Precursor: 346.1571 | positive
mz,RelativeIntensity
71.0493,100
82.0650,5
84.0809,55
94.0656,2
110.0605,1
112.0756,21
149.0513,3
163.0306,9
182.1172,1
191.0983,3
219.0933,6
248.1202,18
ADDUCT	[M+H]+
NEUTRAL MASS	345.1489
FORMULA	C18H20FN3O3
FRAGMENTS	248.1202 C13H15FN3O+, 163.0306 C8H4FN2O+, 112.0756 C6H10NO+, 84.0809 C5H10N+, 71.0493 C4H7O+
DIAGNOSTIC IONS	84.0809 = tetrahydropyridinium (piperidine type)
SMILES	O=C(C1CCCO1)N1CCCC(c2nc(-c3cccc(F)c3)no2)C1
NAME	3-[3-(3-fluorophenyl)-1,2,4-oxadiazol-5-yl]-1-(oxolane-2-carbonyl)piperidine
INSTRUMENT	Bruker timsTOF Pro 2
COLLISION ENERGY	40 eV
CCS	176.3
